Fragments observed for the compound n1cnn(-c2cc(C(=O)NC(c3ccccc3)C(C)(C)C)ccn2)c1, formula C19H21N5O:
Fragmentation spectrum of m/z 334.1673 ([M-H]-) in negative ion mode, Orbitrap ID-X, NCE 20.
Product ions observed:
m/z | intensité | attribution
334.1669 | 100 | C19H20N5O-
277.0962 | 48 | C15H11N5O-
118.0406 | 17 | 
145.0515 | 12 | C7H5N4-
